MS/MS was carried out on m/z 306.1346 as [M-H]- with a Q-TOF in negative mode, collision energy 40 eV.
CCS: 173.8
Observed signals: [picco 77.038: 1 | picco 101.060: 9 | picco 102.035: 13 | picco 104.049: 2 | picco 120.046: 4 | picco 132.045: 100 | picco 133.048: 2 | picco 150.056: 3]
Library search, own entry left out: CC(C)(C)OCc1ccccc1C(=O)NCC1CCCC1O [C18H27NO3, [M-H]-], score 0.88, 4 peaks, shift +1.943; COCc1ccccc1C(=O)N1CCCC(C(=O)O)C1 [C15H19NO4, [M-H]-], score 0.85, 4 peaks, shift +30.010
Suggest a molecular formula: C16H21NO5
Top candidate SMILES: O=C(O)CCNC(=O)c1ccccc1COC1CCOCC1
